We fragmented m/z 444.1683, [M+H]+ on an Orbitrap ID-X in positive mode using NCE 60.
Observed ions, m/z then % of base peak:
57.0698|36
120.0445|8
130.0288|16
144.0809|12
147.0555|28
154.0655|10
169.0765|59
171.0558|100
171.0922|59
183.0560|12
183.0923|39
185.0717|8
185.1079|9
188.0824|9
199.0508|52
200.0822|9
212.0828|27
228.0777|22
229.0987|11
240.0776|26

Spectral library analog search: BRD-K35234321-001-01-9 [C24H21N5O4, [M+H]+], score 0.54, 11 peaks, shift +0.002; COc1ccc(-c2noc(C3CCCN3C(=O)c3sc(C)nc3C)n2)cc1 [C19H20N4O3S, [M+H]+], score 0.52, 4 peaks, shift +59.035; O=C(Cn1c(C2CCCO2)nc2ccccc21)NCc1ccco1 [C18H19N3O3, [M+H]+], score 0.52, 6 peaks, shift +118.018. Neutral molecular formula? C24H21N5O4. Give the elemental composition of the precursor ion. C24H22N5O4+. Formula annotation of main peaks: 199.0508 C11H7N2O2+, 183.0923 C12H11N2+, 171.0922 C11H11N2+, 171.0558 C10H7N2O+, 169.0765 C11H9N2+. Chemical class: Organoheterocyclic compounds > Diazanaphthalenes > Benzodiazines. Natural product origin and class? Alkaloids > Anthranilic acid alkaloids > Quinazoline alkaloids. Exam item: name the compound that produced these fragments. Cottoquinazoline F. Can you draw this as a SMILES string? CC1NC2N(C1=O)c1ccccc1C21CC2C(=O)N(C)C(O1)c1nc3ccccc3c(=O)n12.
